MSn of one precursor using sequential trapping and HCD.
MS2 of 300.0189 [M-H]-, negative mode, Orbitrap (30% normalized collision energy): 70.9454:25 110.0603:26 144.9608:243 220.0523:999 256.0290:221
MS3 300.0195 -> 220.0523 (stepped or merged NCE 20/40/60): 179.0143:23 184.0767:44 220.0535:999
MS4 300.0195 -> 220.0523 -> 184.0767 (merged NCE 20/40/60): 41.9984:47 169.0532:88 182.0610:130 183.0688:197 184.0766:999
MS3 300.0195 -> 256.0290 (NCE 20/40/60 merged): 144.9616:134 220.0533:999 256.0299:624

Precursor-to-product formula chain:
C13H12Cl2NO3- -(CHClO2)-> C12H11ClNO- -(ClH)-> C12H10NO-
C13H12Cl2NO3- -(CO2)-> C12H12Cl2NO-
1. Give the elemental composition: C13H13Cl2NO3
2. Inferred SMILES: O=C(O)c1cc(Cl)c(Cl)cc1C(=O)N1CCCCC1
